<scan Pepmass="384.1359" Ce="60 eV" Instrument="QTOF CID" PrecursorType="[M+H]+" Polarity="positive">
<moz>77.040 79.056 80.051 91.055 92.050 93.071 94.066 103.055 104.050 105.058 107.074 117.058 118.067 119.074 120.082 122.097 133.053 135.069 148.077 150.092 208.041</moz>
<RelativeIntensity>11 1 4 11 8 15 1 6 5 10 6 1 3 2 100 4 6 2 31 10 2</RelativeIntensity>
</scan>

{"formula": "C18H20F3N3OS", "smiles": "CCc1ccc(C(=O)N2CCCC(c3nc(C(F)(F)F)cs3)C2)c(C)n1"}
